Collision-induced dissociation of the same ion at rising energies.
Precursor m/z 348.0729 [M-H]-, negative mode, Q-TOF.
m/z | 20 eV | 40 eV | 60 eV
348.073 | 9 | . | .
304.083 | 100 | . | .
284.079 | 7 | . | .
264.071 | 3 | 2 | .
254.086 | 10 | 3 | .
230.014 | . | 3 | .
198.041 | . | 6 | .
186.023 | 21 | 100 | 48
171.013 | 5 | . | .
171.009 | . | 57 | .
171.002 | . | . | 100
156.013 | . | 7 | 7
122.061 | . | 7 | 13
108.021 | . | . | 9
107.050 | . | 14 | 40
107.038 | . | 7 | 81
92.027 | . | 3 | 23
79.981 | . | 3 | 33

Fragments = 304.083 C13H16F2NO3S-; 186.023 C7H8NO3S-; 107.050 C7H7O-; 92.027 C6H4O-; 79.981 H2NO2S-
Formula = C14H17F2NO5S
Smiles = COc1cc(S(=O)(=O)NCC2C(C)(C)C2(F)F)ccc1C(=O)O
Name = 4-{[(2,2-difluoro-3,3-dimethylcyclopropyl)methyl]sulfamoyl}-2-methoxybenzoic acid
